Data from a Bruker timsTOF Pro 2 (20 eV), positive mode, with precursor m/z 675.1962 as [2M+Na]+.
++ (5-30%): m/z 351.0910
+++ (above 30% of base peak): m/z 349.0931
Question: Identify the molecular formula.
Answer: C15H19ClN2O4
